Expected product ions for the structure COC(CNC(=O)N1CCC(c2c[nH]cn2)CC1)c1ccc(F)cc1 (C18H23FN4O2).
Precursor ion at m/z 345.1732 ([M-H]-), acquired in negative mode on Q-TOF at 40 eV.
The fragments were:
#1 150.104;1000
#2 107.039;177
#3 165.085;104
#4 164.084;83
#5 148.089;66
Ion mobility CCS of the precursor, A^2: 190.4
